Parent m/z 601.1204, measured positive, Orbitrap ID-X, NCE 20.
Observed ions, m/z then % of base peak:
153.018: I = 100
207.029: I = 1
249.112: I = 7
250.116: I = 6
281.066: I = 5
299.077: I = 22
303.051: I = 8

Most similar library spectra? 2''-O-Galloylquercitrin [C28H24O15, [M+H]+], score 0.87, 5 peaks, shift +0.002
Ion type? [M+H]+
Formula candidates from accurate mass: C22H21Cl2F3N10O3 (+0.7 ppm), C28H24O15 (+2.7 ppm), C16H32Cl2F2N2O15 (-2.8 ppm), C33H23ClF6S (+3.0 ppm); 520 CHNOPSFCl formulas within 5 ppm
Which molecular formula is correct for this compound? C28H24O15
What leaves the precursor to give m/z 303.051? C13H14O8
Substructure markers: 153.018 = flavonoid A-ring RDA ion (1,3A+)
Output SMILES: CC1OC(Oc2c(-c3ccc(O)c(O)c3)oc3cc(O)cc(O)c3c2=O)C(O)C(OC(=O)c2cc(O)c(O)c(O)c2)C1O
State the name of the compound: 3''-Galloylquercitrin
